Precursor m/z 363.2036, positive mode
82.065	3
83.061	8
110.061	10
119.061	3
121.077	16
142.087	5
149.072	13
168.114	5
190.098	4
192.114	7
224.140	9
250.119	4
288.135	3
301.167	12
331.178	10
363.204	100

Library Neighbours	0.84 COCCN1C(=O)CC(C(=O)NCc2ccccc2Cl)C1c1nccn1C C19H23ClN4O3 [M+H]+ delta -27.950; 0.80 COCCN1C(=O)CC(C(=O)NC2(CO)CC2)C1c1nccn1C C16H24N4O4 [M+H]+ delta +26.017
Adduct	[M+H]+
Neutral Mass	362.1954
Candidate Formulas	C10H28ClFN8O3 (+1.7 ppm), C18H26N4O4 (+2.5 ppm), C12H28F2N4O6 (-3.8 ppm), C15H30ClF3N2O2 (+4.2 ppm); 41 CHNOPSFCl formulas within 10 ppm
Formula	C18H26N4O4
Smiles	COCCN1C(=O)CC(C(=O)NCC2=CCCOC2)C1c1nccn1C
Instrument	Bruker timsTOF Pro 2
Collision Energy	20/40/60 eV combined
Ccs	188.6
